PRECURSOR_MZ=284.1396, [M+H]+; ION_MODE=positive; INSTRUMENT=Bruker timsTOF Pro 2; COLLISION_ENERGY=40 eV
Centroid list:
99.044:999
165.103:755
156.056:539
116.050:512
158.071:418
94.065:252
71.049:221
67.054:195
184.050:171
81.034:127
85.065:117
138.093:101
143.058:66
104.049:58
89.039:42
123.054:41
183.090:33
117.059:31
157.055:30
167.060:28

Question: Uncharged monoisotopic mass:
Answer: 283.1321
Question: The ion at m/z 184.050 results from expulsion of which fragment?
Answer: C6H12O
Question: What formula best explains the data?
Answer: C16H17N3O2
Question: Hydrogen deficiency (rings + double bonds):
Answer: 10
Question: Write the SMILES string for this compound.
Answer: CCOC1CC(c2nc(-c3ccc4[nH]ccc4c3)no2)C1
